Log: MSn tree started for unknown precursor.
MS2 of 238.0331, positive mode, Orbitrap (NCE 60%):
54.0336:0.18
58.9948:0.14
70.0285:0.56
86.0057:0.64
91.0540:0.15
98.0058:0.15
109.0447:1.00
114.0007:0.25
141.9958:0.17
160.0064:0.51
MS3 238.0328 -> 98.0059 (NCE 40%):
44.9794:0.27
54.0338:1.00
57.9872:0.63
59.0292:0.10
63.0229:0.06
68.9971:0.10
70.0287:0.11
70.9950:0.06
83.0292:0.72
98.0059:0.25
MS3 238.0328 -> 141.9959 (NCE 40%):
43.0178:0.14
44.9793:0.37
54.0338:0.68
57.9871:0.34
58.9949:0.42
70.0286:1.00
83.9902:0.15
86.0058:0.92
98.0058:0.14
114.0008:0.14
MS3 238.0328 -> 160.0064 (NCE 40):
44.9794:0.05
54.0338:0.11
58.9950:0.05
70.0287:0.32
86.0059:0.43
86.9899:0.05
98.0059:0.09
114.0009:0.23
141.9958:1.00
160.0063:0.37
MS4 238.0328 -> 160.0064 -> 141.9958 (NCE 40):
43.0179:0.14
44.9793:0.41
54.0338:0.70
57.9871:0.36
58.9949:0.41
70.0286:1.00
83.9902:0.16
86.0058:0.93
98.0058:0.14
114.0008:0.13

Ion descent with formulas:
C11H9FNO2S+ -(C7H5FO2)-> C4H4NS+
C11H9FNO2S+ -(C6H5F)-> C5H4NO2S+
Question: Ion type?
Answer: [M+H]+
Question: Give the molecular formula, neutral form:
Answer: C11H8FNO2S
Question: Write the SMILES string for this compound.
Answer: O=C(O)c1cnc(Cc2ccc(F)cc2)s1
